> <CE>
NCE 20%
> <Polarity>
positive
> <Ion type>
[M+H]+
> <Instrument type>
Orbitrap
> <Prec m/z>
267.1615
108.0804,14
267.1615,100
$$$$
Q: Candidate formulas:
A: C13H19FN4O (-0.2 ppm), C15H23ClN2 (-2.8 ppm), C12H26O4S (-3.6 ppm), C10H20F2N4O2 (-4.5 ppm), C12H23FO5 (+4.8 ppm); 7 CHNOPSFCl formulas within 5 ppm
Q: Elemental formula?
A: C13H19FN4O
Q: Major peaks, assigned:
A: 108.0804 C7H10N+
Q: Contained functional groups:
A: amide; pyrrolidine
Q: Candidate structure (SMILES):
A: Cn1nnc2c1CC(C(=O)N1CCCC1CF)CC2
